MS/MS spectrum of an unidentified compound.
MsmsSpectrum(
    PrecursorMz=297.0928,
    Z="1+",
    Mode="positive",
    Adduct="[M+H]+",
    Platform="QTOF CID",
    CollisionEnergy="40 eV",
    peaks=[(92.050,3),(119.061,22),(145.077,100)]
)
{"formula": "C14H12N6S", "smiles": "Cc1ccc2nc(CSc3ncc(C#N)c(N)n3)cn2c1"}
